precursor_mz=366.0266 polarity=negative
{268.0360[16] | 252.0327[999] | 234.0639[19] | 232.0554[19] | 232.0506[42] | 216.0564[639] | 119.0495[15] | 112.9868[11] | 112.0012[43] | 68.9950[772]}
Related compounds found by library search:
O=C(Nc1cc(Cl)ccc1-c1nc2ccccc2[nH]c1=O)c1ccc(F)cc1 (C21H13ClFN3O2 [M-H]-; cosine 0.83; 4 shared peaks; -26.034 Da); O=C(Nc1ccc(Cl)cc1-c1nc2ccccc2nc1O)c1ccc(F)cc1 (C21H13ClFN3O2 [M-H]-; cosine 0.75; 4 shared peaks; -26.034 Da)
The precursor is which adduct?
[M-H]-
Best-fit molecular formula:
C16H9ClF3N3O2
How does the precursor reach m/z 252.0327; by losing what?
C2HF3O2
How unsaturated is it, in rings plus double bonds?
12
Give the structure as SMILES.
O=C(Nc1cc(Cl)ccc1-c1nc2ccccc2nc1O)C(F)(F)F
Name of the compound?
N-[5-chloro-2-(3-hydroxyquinoxalin-2-yl)phenyl]-2,2,2-trifluoroacetamide
Instrument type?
Bruker timsTOF Pro 2
CE:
60 eV
CCS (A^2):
174.4
